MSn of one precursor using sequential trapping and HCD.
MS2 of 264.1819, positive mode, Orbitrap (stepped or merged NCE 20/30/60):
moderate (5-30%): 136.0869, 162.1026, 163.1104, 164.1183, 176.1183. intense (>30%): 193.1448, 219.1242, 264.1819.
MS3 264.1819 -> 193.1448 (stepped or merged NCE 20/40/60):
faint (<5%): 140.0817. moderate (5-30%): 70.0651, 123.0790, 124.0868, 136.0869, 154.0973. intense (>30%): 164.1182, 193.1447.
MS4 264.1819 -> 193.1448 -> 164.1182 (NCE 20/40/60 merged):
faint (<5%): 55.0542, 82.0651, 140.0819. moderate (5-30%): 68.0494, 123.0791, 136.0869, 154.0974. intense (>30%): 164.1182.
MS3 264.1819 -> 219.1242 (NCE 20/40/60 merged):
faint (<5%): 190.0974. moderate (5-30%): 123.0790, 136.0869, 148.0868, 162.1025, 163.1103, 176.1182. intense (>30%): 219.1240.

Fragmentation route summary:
C13H22N5O+ -(C3H5NO)-> C10H17N4+ -(CH3N)-> C9H14N3+
C13H22N5O+ -(C2H7N)-> C11H15N4O+
Question: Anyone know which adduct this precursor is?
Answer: [M+H]+
Question: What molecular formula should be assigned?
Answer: C13H21N5O
Question: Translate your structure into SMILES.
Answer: CCNC(=O)N1CCCC(c2nnc3n2CCC3)C1
